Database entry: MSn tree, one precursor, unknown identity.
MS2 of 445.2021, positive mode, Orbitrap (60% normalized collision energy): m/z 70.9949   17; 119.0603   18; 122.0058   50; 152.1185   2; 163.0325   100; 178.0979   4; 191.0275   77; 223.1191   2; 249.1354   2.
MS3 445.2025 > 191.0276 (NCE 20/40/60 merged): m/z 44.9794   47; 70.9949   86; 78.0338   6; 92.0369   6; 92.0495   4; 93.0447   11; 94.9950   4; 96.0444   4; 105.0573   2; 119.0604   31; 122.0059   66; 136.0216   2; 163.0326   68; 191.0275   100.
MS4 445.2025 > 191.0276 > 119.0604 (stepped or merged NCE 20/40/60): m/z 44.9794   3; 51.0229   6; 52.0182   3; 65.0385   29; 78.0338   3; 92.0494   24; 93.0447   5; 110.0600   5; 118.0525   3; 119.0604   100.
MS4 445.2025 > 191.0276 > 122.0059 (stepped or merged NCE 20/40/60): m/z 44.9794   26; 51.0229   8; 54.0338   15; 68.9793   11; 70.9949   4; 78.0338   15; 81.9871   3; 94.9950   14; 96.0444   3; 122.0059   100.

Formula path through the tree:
C21H29N6O3S+ -(C12H22N4O2)-> C9H7N2OS+
Question: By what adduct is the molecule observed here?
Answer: [M+H]+
Question: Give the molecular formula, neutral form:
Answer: C21H28N6O3S
Question: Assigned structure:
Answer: CCn1c(C2CCN(C(=O)c3sc(-n4cccc4)nc3C)CC2)nn(CCOC)c1=O
